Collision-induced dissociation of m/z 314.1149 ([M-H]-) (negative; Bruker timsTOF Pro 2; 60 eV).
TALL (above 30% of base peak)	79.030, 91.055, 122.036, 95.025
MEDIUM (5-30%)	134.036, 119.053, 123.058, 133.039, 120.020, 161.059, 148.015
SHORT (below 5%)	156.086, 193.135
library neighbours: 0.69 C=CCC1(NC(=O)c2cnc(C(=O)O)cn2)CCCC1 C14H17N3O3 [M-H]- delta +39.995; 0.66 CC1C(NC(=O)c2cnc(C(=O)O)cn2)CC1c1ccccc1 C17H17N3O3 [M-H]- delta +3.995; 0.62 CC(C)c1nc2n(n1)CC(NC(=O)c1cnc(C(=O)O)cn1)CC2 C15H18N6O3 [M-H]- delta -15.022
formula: C16H17N3O4
rdbe: 10
groups: carboxylic acid; amide; alcohol; benzene ring
smiles: CC(NC(=O)c1cnc(C(=O)O)cn1)C(O)Cc1ccccc1
